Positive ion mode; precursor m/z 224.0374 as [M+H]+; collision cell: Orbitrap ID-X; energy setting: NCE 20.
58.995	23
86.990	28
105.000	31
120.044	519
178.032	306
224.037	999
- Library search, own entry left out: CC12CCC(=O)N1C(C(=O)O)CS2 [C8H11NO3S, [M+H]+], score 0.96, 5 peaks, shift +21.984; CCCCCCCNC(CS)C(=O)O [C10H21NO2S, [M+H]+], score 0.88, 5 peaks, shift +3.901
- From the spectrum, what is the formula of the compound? C10H9NO3S
- Neutral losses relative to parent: CH2O2 (formic acid (or H2O + CO)) to 178.032
- Which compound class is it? Carboxylic acids and derivatives
- Origin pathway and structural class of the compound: Alkaloids > Serine alkaloids
- Putative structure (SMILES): O=C(O)C1CSC(c2ccccc2O)=N1
- Name: Dihydroaeruginoic acid
